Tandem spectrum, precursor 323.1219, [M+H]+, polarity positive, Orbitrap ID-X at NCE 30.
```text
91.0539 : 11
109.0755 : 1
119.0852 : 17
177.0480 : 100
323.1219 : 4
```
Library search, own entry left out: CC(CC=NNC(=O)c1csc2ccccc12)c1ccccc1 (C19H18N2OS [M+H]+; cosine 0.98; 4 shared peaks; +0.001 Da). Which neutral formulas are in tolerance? C13H23ClF4S (+0.3 ppm), C10H18F4N2O5 (-1.7 ppm), C19H18N2OS (+2.0 ppm); 30 CHNOPSFCl formulas within 5 ppm. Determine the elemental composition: C19H18N2OS. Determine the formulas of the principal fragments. 177.0480 C9H9N2S+, 119.0852 C9H11+, 91.0539 C7H7+. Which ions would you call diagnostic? 91.0539 = benzyl/tropylium. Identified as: 2-phenyl-N-(4-phenyl-1,3-thiazol-2-yl)butanamide. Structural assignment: CCC(C(=O)Nc1nc(-c2ccccc2)cs1)c1ccccc1.
